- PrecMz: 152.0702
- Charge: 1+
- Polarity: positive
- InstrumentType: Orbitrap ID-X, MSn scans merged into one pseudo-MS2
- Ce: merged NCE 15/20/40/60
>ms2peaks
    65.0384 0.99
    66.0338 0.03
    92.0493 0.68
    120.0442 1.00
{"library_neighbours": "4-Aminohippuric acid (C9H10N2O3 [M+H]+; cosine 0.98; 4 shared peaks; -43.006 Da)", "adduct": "[M+H]+", "formula": "C8H9NO2", "fragments": "120.0442 C7H6NO+; 92.0493 C6H6N+", "groups": "ester, methoxy, aniline nitrogen, benzene ring", "smiles": "COC(=O)c1ccccc1N", "name": "Methyl anthranilate", "reported_from": "Brassica rapa"}
